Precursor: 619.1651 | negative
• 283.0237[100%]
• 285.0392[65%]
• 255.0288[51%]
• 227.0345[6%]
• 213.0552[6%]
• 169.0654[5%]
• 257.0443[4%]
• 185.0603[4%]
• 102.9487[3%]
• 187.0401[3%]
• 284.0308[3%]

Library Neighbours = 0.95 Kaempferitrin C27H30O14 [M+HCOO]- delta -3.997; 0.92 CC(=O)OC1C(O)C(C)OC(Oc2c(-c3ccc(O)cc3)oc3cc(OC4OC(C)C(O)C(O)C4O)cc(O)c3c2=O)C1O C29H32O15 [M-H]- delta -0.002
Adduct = [M-H]-
Formula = C29H32O15
Np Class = Shikimates and Phenylpropanoids > Flavonoids > Flavonols
Smiles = CC(=O)OC1C(C)OC(Oc2c(-c3ccc(O)cc3)oc3cc(OC4OC(C)C(O)C(O)C4O)cc(O)c3c2=O)C(O)C1O
Reported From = Epimedium sutchuenense, Dryopteris crassirhizoma
Instrument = Orbitrap ID-X
Collision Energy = NCE 60%
